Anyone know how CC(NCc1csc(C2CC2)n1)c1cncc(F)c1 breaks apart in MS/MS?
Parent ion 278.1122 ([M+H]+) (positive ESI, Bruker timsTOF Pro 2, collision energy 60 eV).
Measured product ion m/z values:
68.050 (120)
70.996 (999)
75.011 (31) <C5HN+>
75.024 (29)
76.019 (215) <C5H2N+>
77.039 (295)
78.034 (105) <C5H4N+>
95.030 (110) <C6H4F+>
96.025 (824) <C5H3FN+>
97.045 (130)
98.041 (274) <C5H5FN+>
104.050 (181) <C7H6N+>
109.076 (23)
111.049 (43) <C6H6FN+>
122.040 (22) <C7H5FN+>
123.015 (28) <C6H5NS+>
124.056 (659) <C7H7FN+>
137.030 (33) <C7H7NS+>
138.037 (197) <C7H8NS+>
CCS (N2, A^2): 161.5
